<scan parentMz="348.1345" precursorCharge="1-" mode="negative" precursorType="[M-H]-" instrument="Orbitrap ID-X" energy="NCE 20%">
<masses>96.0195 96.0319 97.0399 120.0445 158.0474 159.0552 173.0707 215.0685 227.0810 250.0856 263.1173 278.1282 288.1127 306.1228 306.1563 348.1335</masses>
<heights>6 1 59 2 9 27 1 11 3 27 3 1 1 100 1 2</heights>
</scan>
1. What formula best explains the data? C20H19N3O3
2. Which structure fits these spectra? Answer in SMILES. Cc1cc(NC(=O)C(Cc2ccccc2)NC(=O)c2ccccc2)no1
